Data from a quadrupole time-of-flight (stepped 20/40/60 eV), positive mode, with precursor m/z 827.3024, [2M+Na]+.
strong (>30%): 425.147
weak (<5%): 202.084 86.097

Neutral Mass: 402.1580
Formula: C24H22N2O4
Smiles: O=C(O)CNC(=O)c1ccc(NC(=O)c2ccccc2CCc2ccccc2)cc1
